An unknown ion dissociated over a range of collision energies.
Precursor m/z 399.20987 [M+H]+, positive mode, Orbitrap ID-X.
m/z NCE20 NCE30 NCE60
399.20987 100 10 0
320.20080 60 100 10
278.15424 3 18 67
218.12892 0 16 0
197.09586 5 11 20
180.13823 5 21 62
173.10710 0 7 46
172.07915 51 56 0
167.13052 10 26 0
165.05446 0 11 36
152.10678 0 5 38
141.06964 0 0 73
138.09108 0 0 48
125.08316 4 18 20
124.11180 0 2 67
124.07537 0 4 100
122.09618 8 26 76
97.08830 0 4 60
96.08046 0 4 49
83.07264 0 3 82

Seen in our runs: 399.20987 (C23H31N2O2S+) tops the low-energy scan, 124.07537 (C7H10NO+) tops the high-energy scan.
Question: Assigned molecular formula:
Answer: C23H30N2O2S
Question: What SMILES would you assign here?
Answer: CN=S1(=O)CCCC2(CCCN2C(=O)CCCc2ccc3ccccc3c2)C1
